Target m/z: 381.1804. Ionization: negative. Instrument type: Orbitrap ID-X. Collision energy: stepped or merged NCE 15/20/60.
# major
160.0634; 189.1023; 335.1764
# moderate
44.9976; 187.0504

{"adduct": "[M+HCOO]-", "candidate_formulas": "C14H29N2O5P (+2.3 ppm), C13H28N4O4S (-2.8 ppm), C13H25FN4O5 (+3.9 ppm), C21H24N2O2 (-4.7 ppm); 15 CHNOPSFCl formulas within 5 ppm", "formula": "C21H24N2O2", "fragments": "335.1764 C21H23N2O2-, 189.1023 C11H13N2O-, 160.0634 C9H8N2O-", "neutral_losses": "CH2O2 (formic acid from the adduct) to 335.1764", "smiles": "CCN1C(=O)CCc2cc(NC(=O)CCCc3ccccc3)ccc21"}
